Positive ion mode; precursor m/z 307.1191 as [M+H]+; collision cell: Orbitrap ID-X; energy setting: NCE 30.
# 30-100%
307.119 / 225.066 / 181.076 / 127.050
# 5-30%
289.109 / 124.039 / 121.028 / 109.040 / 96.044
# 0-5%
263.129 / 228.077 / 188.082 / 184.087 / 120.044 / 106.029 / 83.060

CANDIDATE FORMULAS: C17H14N4O2 (+0.5 ppm), C14H23FO2S2 (-1.7 ppm), C11H21F3O4S (+1.8 ppm), C14H18ClF3N2 (+2.5 ppm), C13H23Cl2F3 (-3.5 ppm); 24 CHNOPSFCl formulas within 5 ppm
FORMULA: C17H14N4O2
FRAGMENTS: 289.109 C17H13N4O+, 225.066 C13H9N2O2+, 181.076 C12H9N2+
NEUTRAL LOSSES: H2O (water) to 289.109
SMILES: Cn1ccnc1C(=O)c1ccc(NC(=O)c2ccccn2)cc1
